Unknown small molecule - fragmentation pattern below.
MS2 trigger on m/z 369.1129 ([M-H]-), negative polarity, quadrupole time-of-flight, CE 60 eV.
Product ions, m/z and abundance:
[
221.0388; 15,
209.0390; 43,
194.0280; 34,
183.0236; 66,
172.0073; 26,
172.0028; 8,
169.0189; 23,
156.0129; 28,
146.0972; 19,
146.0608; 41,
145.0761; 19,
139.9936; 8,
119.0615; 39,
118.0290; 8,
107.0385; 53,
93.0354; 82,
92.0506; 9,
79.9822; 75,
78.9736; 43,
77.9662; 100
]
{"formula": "C16H22N2O6S", "smiles": "C12(CCOC1)CN(c1ccc(S(N)(=O)=O)cc1C(=O)O)CC(CC)O2"}
